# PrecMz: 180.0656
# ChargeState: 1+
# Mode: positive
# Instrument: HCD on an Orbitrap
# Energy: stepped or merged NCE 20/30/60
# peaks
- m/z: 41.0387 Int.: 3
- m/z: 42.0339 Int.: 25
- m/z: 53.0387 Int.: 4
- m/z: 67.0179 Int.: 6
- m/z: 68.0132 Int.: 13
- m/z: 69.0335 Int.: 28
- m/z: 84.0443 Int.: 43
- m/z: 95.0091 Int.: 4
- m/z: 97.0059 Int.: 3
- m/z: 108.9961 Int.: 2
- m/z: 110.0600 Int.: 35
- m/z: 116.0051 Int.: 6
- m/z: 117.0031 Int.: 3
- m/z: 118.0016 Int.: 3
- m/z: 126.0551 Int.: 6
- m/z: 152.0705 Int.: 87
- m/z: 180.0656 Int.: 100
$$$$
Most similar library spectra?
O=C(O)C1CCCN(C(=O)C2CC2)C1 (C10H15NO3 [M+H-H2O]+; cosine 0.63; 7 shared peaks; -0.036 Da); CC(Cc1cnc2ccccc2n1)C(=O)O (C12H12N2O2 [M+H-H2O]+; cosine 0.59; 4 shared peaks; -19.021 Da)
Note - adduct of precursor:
[M+H-H2O]+
What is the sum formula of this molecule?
C9H11NO4
What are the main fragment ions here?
152.0705 C8H10NO2+; 126.0551 C6H8NO2+; 110.0600 C6H8NO+; 84.0443 C4H6NO+; 41.0387 C3H5+
What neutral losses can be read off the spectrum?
CO (carbon monoxide) to 152.0705
What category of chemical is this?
Organic acids and derivatives / Carboxylic acids and derivatives
Groups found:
carboxylic acid, pyridine
Top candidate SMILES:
Cc1cc(O)cc(=O)n1C(C)C(=O)O
